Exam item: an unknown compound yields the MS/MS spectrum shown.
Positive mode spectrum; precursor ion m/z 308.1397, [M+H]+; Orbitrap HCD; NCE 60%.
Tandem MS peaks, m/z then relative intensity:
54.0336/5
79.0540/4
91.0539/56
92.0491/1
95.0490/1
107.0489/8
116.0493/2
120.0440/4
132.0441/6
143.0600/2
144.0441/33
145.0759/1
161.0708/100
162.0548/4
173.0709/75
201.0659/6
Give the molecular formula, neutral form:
C18H17N3O2
Enter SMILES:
Cc1nc(OCC(=O)NCc2ccccc2)c2ccccc2n1
